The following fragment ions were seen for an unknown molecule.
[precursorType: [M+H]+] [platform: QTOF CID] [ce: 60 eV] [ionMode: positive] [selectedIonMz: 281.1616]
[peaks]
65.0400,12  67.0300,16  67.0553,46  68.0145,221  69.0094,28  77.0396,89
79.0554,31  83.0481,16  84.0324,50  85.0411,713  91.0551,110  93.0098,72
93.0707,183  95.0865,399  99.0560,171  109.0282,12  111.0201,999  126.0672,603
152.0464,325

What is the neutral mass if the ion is [M+H]+? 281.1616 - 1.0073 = 280.1543 Da.
Within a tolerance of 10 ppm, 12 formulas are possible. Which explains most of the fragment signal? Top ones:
C10H21FN4O4 -1.3 ppm, 99%
C13H20N4O3 +2.8 ppm, 100%
C11H25N2O4P -3.1 ppm, 84%
C8H21ClN8O +5.8 ppm, 68%
C13H20N4O3 accounts for the largest share of fragment intensity and is selected (+2.8 ppm, RDBE 6).
Which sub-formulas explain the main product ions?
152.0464 C6H6N3O2+, loss of C7H15NO
126.0672 C5H8N3O+, loss of C8H13NO2
99.0560 C4H7N2O+, loss of C9H14N2O2
95.0865 C7H11+, loss of C6H10N4O3
93.0707 C7H9+, loss of C6H12N4O3
85.0411 C3H5N2O+, loss of C10H16N2O2
68.0145 C3H2NO+, loss of C10H19N3O2
Formula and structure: C13H20N4O3; COc1cc(NC(=O)NCC2(O)CCCCC2)ncn1
